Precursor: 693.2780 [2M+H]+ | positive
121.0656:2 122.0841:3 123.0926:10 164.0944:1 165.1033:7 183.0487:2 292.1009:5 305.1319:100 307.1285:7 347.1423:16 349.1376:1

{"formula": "C18H22N2O3S", "groups": "amide, sulfone, aniline nitrogen, benzene ring", "smiles": "O=S(C)(=O)c1ccc(C(C)Nc2cccc(N(C)C(C)=O)c2)cc1", "instrument": "Bruker timsTOF Pro 2", "collision_energy": "60 eV", "ccs": "252.2"}
